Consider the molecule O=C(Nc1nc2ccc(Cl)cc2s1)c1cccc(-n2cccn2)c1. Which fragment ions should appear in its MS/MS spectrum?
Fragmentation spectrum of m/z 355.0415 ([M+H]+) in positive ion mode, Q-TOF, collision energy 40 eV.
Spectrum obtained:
- > 30 %: 171.056 [C10H7N2O+],143.061 [C9H7N2+]
- 5–30 %: 116.050
- ≤ 5 %: 142.053,117.048
